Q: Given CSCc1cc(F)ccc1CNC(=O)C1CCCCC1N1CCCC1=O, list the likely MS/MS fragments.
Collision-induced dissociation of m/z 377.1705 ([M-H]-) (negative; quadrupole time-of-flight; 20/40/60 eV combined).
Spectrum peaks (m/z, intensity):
Tall (>30%):
84.0464 [C4H6NO-], 209.1298 [C11H17N2O2-], 331.1838 [C19H24FN2O2-], 377.1710 [C20H26FN2O2S-]
Medium (5-30%):
329.1673 [C19H22FN2O2-], 343.1829, 362.1476 [C19H23FN2O2S-]
Short (<5%):
124.0763 [C7H10NO-], 246.1304 [C15H17FNO-]
